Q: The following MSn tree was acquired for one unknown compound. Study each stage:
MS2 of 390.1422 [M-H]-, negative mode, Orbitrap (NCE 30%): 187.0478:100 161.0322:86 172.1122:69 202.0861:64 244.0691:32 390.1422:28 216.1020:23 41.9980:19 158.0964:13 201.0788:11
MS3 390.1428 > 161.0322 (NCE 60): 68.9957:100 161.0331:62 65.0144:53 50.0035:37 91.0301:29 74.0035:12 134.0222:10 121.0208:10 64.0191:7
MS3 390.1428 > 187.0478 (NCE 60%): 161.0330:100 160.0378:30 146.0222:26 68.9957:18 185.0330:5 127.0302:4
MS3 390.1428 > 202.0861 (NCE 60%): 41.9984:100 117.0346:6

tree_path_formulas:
C20H19F3N3O2- -(C14H15NO2)-> C6H4F3N2-
C20H19F3N3O2- -(C12H13NO2)-> C8H6F3N2-
C20H19F3N3O2- -(C8H7F3N2)-> C12H12NO2-
MolecularFormula: C20H20F3N3O2
Inferred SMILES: CCC(C(=O)N1CCN(c2ccnc(C(F)(F)F)c2)C(=O)C1)c1ccccc1
